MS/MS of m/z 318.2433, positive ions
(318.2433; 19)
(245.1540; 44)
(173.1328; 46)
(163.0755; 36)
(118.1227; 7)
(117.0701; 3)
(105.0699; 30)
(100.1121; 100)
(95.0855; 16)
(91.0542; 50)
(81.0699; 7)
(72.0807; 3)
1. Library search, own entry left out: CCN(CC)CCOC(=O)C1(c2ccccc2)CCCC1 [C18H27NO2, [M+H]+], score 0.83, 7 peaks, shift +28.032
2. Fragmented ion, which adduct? [M+H]+
3. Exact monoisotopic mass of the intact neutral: 317.2355
4. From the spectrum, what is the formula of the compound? C20H31NO2
5. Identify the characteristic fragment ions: 91.0542 = benzyl/tropylium
6. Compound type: Benzenoids > Benzene and substituted derivatives
7. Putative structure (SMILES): CCN(CC)CCOC(=O)C(c1ccccc1)C1CCCCC1
8. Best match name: drofenine
9. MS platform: Orbitrap ID-X
10. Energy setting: NCE 30
